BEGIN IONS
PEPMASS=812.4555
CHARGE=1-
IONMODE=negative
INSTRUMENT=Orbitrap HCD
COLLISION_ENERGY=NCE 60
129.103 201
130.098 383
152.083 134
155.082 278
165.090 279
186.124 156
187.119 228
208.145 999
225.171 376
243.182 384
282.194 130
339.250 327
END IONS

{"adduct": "[M+Cl]-", "formula": "C36H63N11O8", "smiles": "CCC(C)C(NC(=O)C(CC(C)C)NC(=O)c1ccco1)C(=O)NCC(=O)NC(CCCN=C(N)N)C(=O)NC(CC(C)C)C(=O)NC(CCCN)C(N)=O", "name": "2-furoyl-LIGRLO-amide"}
